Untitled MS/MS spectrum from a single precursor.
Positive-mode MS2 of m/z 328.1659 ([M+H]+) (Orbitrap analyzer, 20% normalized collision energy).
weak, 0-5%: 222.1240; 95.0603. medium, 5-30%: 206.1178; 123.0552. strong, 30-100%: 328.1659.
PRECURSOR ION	C18H22N3O3+
FRAGMENTS	206.1178 C12H16NO2+, 123.0552 C6H7N2O+, 95.0603 C5H7N2+
FORMULA	C18H21N3O3
GROUPS	amide, methoxy, benzene ring
SMILES	COc1cc2c(cc1OC)CCN(C(=O)c1ccnnc1C)CC2
